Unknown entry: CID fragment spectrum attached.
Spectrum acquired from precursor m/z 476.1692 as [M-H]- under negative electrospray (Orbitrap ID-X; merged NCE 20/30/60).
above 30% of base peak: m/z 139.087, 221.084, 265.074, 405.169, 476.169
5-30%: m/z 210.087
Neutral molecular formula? C22H28ClN5O5. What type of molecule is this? Hybrid peptides. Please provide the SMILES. CC(C)(C)C(NC(=O)c1ccc(N)c(Cl)c1)C(=O)N1CCCC1C(=O)NC(C#N)CC(=O)O.
